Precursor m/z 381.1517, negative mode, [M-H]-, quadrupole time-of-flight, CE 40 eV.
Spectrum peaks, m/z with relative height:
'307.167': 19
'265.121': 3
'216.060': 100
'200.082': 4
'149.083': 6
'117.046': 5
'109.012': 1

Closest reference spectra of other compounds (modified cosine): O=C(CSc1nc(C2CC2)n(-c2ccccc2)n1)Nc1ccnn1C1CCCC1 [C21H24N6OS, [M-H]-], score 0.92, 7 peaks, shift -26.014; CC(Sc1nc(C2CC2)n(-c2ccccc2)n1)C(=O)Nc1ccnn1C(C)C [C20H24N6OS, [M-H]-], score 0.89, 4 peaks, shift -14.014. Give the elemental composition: C19H22N6OS. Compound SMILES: CC(C)n1nccc1NC(=O)CSc1nc(C2CC2)n(-c2ccccc2)n1.
